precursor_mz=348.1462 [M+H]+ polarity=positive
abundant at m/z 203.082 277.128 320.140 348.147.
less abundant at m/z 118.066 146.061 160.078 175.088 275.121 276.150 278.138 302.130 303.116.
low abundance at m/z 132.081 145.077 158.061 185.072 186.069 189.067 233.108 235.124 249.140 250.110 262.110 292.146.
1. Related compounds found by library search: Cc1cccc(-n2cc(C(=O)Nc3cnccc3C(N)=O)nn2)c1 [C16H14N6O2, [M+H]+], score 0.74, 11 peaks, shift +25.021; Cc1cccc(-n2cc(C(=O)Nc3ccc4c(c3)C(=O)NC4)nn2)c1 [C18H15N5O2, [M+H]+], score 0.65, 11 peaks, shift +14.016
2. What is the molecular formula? C19H17N5O2
3. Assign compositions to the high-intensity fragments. 189.067 C10H9N2O2+; 158.061 C10H8NO+; 146.061 C9H8NO+; 132.081 C9H10N+; 118.066 C8H8N+
4. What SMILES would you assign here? Cc1cccc(-n2cc(C(=O)N3CCNC(=O)c4ccccc43)nn2)c1
5. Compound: 1-[1-(3-methylphenyl)-1H-1,2,3-triazole-4-carbonyl]-2,3,4,5-tetrahydro-1H-1,4-benzodiazepin-5-one
6. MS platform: Bruker timsTOF Pro 2
7. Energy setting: 20 eV
8. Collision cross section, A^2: 181.3
